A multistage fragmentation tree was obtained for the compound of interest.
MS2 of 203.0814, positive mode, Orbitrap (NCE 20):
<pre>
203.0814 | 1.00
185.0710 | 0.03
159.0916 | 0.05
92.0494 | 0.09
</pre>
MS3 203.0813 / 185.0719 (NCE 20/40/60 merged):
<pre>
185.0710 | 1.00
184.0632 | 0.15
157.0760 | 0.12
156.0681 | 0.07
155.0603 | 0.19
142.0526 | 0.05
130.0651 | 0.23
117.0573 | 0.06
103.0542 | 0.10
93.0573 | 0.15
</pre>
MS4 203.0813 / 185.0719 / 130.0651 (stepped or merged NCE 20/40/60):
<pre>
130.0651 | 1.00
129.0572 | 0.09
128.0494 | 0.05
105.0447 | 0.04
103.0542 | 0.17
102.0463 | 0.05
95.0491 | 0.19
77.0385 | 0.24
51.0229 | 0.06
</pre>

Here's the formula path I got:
C11H11N2O2+, minus H2O gives C11H9N2O+, minus C2HNO gives C9H8N+
What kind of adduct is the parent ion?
[M+H]+
Molecular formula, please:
C11H10N2O2
Structure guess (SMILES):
O=C(O)c1cccn1Cc1cccnc1
